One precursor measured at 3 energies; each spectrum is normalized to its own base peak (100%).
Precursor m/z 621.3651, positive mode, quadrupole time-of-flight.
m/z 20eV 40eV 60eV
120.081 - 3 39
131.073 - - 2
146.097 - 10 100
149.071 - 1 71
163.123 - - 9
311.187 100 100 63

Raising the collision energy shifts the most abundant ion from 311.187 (C18H23N4O+) to 146.097 (C10H12N+).
adduct	[2M+H]+
fragments	311.187 C18H23N4O+, 149.071 C8H9N2O+, 146.097 C10H12N+, 120.081 C8H10N+
formula	C18H22N4O
smiles	O=C(c1[nH]nc2c1CCCC2)N1CCCC(c2ccncc2)C1
